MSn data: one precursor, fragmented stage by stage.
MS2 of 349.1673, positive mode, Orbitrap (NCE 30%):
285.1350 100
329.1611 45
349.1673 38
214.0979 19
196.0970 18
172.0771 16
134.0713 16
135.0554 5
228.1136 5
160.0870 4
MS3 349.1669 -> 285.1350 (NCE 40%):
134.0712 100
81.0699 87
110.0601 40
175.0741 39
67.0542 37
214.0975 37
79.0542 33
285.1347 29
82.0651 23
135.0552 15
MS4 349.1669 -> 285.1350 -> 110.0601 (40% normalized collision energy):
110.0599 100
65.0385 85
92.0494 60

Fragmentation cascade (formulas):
C17H22FN4O3+ -(C2H5FO)-> C15H17N4O2+ -(C9H9N3O)-> C6H8NO+
{"adduct": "[M+H]+", "formula": "C17H21FN4O3", "smiles": "Cc1cccc(-c2noc(CC3CCN(C(=O)OCCF)CC3)n2)n1"}
